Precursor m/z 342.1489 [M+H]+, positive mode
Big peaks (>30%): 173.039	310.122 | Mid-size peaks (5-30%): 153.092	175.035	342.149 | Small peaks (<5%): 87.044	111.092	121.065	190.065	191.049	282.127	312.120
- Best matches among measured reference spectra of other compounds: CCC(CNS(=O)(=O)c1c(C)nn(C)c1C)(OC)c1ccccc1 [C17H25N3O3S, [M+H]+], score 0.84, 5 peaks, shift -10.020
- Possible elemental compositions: C15H23N3O4S (+2.0 ppm), C12H21F6NO3 (-2.8 ppm), C11H23N3O9 (-5.3 ppm); 54 CHNOPSFCl formulas within 10 ppm
- Proposed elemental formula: C15H23N3O4S
- Interpreted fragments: 310.122 C14H20N3O3S+; 153.092 C9H13O2+; 111.092 C6H11N2+
- functional_groups: ester, methoxy, sulfonamide, pyrazole
- Structure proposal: O=C(OC)C1C2CCC(C2)C1NS(=O)(=O)c1c(C)nn(C)c1C
- Instrument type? Bruker timsTOF Pro 2
- Energy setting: 20 eV
- Collision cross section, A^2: 176.3
